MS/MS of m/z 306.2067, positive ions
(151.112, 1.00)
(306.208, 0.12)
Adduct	[M+H-H2O]+
Candidate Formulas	C18H29NO4 (+1.0 ppm), C11H29N7O2S (-1.1 ppm), C12H30N5O3P (+4.2 ppm), C16H34FNS2 (-5.2 ppm); 15 CHNOPSFCl formulas within 10 ppm
Formula	C18H29NO4
Smiles	CC1(C)CCC(=CC(=O)NCC(C(=O)O)C2CCOCC2)CC1
Instrument	Bruker timsTOF Pro 2
Collision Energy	20 eV
Ccs	181.9
